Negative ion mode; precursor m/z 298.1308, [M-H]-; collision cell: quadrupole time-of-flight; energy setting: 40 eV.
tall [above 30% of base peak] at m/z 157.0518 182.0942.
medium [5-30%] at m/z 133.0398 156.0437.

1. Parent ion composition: C15H16N5O2-
2. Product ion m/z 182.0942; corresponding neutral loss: C7H4N2
3. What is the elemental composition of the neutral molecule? C15H17N5O2
4. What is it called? (2R,6R)-2,4-dimethyl-6-(3-{1H-pyrrolo[3,2-c]pyridin-4-yl}-1,2,4-oxadiazol-5-yl)morpholine
5. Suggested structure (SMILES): CC1CN(C)CC(c2nc(-c3nccc4[nH]ccc34)no2)O1
